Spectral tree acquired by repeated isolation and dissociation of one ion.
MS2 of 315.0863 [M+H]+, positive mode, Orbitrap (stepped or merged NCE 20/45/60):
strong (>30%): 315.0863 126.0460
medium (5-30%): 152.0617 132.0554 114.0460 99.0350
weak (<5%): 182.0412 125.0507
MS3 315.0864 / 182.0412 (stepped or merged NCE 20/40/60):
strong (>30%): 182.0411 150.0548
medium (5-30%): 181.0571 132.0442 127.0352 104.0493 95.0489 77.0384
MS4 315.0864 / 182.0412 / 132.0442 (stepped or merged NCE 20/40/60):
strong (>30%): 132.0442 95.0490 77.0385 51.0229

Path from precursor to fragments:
C13H11F4N4O+, minus C4H5F2N3 gives C9H6F2NO+, minus CF2 gives C8H6NO+
From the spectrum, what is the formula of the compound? C13H10F4N4O
Report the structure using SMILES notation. Fc1cncnc1N1CC(Oc2ccnc(C(F)(F)F)c2)C1
